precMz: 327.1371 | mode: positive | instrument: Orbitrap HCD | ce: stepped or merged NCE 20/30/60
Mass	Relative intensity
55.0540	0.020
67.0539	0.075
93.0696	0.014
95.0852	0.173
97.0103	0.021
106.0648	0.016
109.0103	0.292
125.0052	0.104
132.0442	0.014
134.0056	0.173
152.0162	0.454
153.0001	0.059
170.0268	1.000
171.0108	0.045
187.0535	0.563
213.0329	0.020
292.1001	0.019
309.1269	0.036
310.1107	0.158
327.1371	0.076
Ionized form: [M+H]+. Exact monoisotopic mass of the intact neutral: 326.1300. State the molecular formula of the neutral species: C15H22N2O4S. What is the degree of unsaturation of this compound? 6. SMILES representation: NS(=O)(=O)c1ccccc1CNC(=O)C(O)C1CCCCC1.
